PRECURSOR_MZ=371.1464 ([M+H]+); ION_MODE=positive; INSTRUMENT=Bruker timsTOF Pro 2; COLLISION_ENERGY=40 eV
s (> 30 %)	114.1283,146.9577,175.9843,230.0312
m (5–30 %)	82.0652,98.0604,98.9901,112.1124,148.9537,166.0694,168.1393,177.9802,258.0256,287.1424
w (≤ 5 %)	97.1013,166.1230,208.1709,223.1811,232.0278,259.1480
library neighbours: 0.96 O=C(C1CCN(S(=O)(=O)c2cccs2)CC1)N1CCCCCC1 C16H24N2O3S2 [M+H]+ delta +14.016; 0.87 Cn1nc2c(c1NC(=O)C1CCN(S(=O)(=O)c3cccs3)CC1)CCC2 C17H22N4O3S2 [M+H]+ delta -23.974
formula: C17H26N2O3S2
fragments: 258.0256 C10H12NO3S2+; 230.0312 C9H12NO2S2+; 175.9843 C5H6NO2S2+; 168.1393 C10H18NO+; 146.9577 C4H3O2S2+; 114.1283 C7H16N+; 112.1124 C7H14N+; 82.0652 C5H8N+
smiles: N1(S(=O)(=O)c2cccs2)CCC(C(=O)N2CC(C)CC(C)C2)CC1
name: 3,5-dimethyl-1-[1-(thiophene-2-sulfonyl)piperidine-4-carbonyl]piperidine
